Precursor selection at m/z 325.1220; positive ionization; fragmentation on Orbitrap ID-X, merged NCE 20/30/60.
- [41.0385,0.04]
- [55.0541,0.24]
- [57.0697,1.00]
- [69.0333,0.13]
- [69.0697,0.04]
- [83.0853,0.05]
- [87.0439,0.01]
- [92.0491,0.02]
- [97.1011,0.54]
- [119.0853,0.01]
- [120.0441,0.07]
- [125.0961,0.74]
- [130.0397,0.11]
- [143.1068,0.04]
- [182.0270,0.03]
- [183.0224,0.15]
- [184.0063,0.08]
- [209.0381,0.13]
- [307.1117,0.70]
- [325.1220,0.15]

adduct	[M+H]+
formula	C15H20N2O4S
neutral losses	H2O (water) to 307.1117
smiles	CC(C)(C)CC(CC(=O)O)NS(=O)(=O)c1ccccc1C#N
